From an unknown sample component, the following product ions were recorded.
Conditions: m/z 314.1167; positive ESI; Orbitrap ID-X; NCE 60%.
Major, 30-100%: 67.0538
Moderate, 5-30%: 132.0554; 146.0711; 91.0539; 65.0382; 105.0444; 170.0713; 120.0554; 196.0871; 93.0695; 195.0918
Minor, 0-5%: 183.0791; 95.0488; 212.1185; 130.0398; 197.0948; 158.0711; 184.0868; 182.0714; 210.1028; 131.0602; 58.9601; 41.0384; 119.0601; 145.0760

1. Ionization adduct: [M+H]+
2. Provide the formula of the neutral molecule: C16H16ClN5
3. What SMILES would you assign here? C1(n2cc(Cl)cn2)CC2CCC(C1)N2c1cccnc1C#N
